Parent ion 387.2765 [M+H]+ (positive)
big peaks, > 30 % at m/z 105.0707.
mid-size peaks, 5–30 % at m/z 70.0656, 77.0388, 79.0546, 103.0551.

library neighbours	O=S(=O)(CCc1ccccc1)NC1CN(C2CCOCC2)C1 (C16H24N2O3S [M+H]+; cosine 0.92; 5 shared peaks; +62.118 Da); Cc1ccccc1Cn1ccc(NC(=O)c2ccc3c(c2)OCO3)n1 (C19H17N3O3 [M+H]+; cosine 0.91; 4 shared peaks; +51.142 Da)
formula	C22H34N4O2
fragments	105.0707 C8H9+; 79.0546 C6H7+; 70.0656 C4H8N+
smiles	Cc1ccccc1CN1CCC(NC(=O)C2CCCN2C(=O)NC(C)C)CC1
name	(2S)-N2-{1-[(2-methylphenyl)methyl]piperidin-4-yl}-N1-(propan-2-yl)pyrrolidine-1,2-dicarboxamide
instrument	Bruker timsTOF Pro 2
collision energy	60 eV
ccs	198.3
